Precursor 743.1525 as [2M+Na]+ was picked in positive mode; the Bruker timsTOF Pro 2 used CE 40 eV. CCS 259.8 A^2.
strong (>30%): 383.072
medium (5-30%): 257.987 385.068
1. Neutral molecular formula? C14H20N2O5S2
2. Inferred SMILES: CN(CC(=O)NC1(C(=O)O)CCCCC1)S(=O)(=O)c1cccs1
